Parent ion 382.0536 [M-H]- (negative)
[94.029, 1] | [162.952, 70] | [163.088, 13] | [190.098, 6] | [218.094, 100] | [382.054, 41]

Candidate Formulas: C17H16Cl2FN3O2 (+1.3 ppm), C15H14F5NO3S (-1.5 ppm), C9H13F4N3O9 (+5.4 ppm), C13H11F6N5S (-8.0 ppm); 168 CHNOPSFCl formulas within 10 ppm
Formula: C17H16Cl2FN3O2
Fragments: 218.094 C11H12N3O2-, 190.098 C10H12N3O-, 163.088 C9H11N2O-, 162.952 C6H2Cl2F-
Groups: amide, benzene ring, pyridine, morpholine, aryl fluoride, aryl chloride
Smiles: O=C(NCc1ccnc(N2CCOCC2)c1)c1cc(F)c(Cl)cc1Cl
Name: 2,4-dichloro-5-fluoro-N-{[2-(morpholin-4-yl)pyridin-4-yl]methyl}benzamide
Instrument: Bruker timsTOF Pro 2
Collision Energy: 20/40/60 eV combined
Ccs: 189.6
